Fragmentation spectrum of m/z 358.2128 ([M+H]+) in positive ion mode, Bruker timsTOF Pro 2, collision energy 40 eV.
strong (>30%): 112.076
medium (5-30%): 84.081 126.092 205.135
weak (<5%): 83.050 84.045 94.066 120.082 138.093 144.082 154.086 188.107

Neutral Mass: 357.2052
Precursor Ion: C20H28N3O3+
Fragments: 205.135 C12H17N2O+; 144.082 C10H10N+; 126.092 C7H12NO+; 112.076 C6H10NO+; 84.081 C5H10N+
Diagnostic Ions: 84.081 = tetrahydropyridinium (piperidine type)
Formula: C20H27N3O3
Rdbe: 9
Groups: amide, benzene ring, piperidine
Smiles: CC(NC(=O)C1CCC1)C(=O)N1CCC(C(=O)Nc2ccccc2)CC1
